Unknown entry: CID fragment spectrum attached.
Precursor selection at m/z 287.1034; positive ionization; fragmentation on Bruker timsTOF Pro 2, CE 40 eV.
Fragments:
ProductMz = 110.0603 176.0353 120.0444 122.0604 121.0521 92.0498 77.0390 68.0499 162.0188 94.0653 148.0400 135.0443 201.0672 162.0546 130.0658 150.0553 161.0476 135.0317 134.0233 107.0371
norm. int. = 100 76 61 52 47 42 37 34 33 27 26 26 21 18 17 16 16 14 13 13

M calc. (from [M+H-NH3]+): 287.1034 + 16.0193 = 303.1227 Da
Only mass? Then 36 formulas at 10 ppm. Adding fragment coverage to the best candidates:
C15H17N3O4 +2.5 ppm, 100%
C10H18ClN7O2 +5.4 ppm, 100%
C9H18N7O3P +5.9 ppm, 100%
C10H15F2N7O2 -9.4 ppm, 89%
Equal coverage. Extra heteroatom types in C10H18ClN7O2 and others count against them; C15H17N3O4 stands (+2.5 ppm, RDBE 9).
Fragment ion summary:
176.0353 C9H6NO3+, loss of C6H9NO
122.0604 C7H8NO+, loss of C8H7NO3
121.0521 C7H7NO+, loss of C8H8NO3
120.0444 C7H6NO+, loss of C8H9NO3
110.0603 C6H8NO+, loss of C9H7NO3
92.0498 C6H6N+, loss of C9H9NO4
77.0390 C6H5+, loss of C9H10N2O4; phenyl
Substructures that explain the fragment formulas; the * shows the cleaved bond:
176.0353 *C(=O)Nc1cc(C(*)=O)ccc1OC
122.0604 *Nc1cc(*)ccc1OC
121.0521 *Nc1cc(*)ccc1OC
110.0603 *Cc1c(C)noc1C
So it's COc1ccc(C(N)=O)cc1NC(=O)Cc1c(C)noc1C, which fits C15H17N3O4.
